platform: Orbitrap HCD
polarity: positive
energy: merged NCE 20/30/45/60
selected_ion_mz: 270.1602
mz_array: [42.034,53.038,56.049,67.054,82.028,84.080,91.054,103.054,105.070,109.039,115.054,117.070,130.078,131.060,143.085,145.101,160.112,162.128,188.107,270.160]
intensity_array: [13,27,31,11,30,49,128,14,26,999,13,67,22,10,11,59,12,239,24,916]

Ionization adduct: [M+H]+. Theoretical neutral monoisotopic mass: 269.1528. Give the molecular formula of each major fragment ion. 162.128 C11H16N+, 109.039 C5H5N2O+, 91.054 C7H7+. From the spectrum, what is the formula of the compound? C16H19N3O. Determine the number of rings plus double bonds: 9. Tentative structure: Cc1[nH]ncc1C(=O)N1CCC(c2ccccc2)CC1.
